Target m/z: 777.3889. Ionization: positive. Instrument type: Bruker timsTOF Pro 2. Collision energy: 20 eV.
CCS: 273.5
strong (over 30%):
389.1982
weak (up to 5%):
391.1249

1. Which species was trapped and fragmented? [2M+H]+
2. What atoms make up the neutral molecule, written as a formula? C23H24N4O2
3. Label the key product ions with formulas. 389.1982 C23H25N4O2+
4. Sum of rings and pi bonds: 14
